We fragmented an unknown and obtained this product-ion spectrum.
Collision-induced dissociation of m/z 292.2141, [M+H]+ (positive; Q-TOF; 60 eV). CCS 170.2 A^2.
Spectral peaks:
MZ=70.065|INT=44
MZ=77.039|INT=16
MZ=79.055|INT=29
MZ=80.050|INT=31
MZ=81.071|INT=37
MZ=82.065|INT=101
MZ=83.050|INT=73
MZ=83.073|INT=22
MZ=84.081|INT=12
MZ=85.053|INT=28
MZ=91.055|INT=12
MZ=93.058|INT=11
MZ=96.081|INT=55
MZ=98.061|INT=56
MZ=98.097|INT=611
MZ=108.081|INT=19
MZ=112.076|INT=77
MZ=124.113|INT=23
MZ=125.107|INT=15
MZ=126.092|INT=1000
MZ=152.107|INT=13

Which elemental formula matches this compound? C15H25N5O. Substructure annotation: amide; secondary amine; piperidine. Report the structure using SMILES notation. CCc1nncn1CCNC(=O)C1CCCNC1C1CC1. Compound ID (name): (2R,3R)-2-cyclopropyl-N-[2-(3-ethyl-4H-1,2,4-triazol-4-yl)ethyl]piperidine-3-carboxamide.
